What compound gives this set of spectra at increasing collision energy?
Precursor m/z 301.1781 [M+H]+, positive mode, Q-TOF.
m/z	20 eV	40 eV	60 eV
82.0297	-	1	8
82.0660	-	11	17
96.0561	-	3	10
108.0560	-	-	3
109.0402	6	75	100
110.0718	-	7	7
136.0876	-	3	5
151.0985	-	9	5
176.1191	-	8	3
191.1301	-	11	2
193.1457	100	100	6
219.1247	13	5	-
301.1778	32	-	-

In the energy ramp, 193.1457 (C10H17N4+) starts as the base peak and 109.0402 (C5H5N2O+) ends as it.
FORMULA: C15H20N6O
SMILES: Cc1[nH]ncc1C(=O)N1CCC(c2nncn2C2CC2)CC1
